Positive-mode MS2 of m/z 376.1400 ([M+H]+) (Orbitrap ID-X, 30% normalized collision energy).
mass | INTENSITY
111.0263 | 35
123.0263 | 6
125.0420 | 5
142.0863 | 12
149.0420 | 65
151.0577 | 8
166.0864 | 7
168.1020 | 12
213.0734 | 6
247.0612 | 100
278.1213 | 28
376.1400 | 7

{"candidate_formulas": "C20H25NO2S2 (+0.1 ppm), C12H27ClN3O6P (+0.3 ppm), C19H21NO7 (+2.5 ppm), C15H26ClF3NO2P (-3.9 ppm); 48 CHNOPSFCl formulas within 5 ppm", "formula": "C20H25NO2S2", "fragments": "278.1213 C15H20NO2S+; 247.0612 C14H15S2+; 151.0577 C9H11S+; 149.0420 C9H9S+; 142.0863 C7H12NO2+", "class": "Organoheterocyclic compounds > Piperidines > Piperidinecarboxylic acids and derivatives", "name": "tiagabine", "smiles": "Cc1ccsc1C(=CCCN1CCCC(C(=O)O)C1)c1sccc1C"}
